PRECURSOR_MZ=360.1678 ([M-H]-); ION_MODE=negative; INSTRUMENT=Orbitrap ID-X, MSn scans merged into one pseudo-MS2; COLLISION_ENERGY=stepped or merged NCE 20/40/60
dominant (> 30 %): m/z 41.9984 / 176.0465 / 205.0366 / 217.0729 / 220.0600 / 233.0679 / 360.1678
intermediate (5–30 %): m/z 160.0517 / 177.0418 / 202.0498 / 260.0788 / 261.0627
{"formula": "C17H23N5O4", "fragments": "233.0679 C10H9N4O3-, 217.0729 C10H9N4O2-, 205.0366 C8H5N4O3-", "smiles": "Cn1c(=O)c2nc(CCC(=O)NC3CCCCC3)c(=O)[nH]c2n(C)c1=O"}
